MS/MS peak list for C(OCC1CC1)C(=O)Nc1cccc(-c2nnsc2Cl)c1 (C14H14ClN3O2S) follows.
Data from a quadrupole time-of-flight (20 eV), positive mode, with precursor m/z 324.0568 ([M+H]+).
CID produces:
148.023 2
149.030 3
183.999 37
189.025 9
195.999 20
202.069 2
206.028 5
223.994 2
238.046 2
242.004 100
254.005 4
270.010 32
324.057 93
